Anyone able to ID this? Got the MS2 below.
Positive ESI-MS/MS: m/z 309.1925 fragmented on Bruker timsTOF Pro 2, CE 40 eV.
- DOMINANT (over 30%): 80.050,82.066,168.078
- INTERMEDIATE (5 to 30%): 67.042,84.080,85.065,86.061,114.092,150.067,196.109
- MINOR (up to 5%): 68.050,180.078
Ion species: [M+H]+
Molecular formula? C15H24N4O3
In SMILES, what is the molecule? CCOC(=O)c1cnc(N(C)C2CCN(OC)CC2)nc1C
